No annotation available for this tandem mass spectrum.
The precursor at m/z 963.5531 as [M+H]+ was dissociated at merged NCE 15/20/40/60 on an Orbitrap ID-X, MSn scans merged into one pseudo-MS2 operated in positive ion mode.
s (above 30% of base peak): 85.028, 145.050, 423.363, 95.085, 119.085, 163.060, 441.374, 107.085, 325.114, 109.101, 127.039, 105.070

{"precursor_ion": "C48H83O19+", "fragments": "325.114 C12H21O10+, 163.060 C6H11O5+, 145.050 C6H9O4+, 127.039 C6H7O3+, 85.028 C4H5O2+", "formula": "C48H82O19", "np_class": "Terpenoids / Triterpenoids", "smiles": "CC(CCC(OC1OC(COC2OC(CO)C(O)C(O)C2O)C(O)C(O)C1O)C(C)(C)O)C1CCC2(C)C3CC=C4C(CCC(OC5OC(CO)C(O)C(O)C5O)C4(C)C)C3(C)C(O)CC12C", "name": "Mogroside III", "reported_from": "Siraitia grosvenorii"}
